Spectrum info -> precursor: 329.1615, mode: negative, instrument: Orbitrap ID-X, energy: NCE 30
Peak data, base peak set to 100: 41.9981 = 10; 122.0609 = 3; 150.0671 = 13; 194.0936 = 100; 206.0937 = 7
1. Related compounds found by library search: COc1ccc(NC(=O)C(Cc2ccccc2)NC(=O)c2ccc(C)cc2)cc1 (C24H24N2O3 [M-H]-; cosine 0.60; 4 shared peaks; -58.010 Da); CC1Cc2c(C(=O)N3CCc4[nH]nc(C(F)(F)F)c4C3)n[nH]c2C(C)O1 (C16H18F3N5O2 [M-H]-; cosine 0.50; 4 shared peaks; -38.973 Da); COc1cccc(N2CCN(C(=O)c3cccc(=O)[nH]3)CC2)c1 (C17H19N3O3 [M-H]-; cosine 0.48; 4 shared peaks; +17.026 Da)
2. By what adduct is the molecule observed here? [M-H]-
3. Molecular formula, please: C17H22N4O3
4. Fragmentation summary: 206.0937 C10H12N3O2-; 194.0936 C9H12N3O2-; 150.0671 C7H8N3O-; 122.0609 C7H8NO-; 41.9981 CNO-
5. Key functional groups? amide; pyridine; pyrazole
6. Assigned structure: Cc1cc(C)c(CNC(=O)c2n[nH]c3c2CC(C)OC3C)c(=O)[nH]1
